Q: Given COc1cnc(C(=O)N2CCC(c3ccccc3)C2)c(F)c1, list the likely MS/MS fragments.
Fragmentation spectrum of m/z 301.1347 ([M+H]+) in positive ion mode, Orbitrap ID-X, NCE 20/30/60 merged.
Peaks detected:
m/z 144.045 | 100; 172.040 | 87; 301.135 | 49; 131.085 | 11; 183.056 | 9; 111.011 | 7; 91.054 | 4; 171.056 | 4.
